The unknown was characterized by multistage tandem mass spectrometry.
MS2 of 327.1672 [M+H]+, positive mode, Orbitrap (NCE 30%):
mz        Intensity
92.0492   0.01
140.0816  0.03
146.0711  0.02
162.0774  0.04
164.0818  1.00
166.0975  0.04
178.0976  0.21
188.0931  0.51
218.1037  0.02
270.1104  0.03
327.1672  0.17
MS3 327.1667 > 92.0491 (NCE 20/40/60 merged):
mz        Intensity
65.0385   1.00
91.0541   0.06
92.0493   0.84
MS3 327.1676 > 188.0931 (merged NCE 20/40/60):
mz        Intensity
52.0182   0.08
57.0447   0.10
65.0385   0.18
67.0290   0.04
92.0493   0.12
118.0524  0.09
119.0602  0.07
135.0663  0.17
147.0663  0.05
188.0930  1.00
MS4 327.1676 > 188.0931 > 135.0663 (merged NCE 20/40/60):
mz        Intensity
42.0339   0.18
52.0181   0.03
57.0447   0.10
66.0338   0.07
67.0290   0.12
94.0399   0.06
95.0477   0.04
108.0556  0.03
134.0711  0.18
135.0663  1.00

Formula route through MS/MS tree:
C15H19N8O+ -(C6H9N3O)-> C9H10N5+ -(C3H3N)-> C6H7N4+
- What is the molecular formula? C15H18N8O
- Canonical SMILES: Cc1nnc2ccc(N3CC(N(C)c4nccn(C)c4=O)C3)nn12
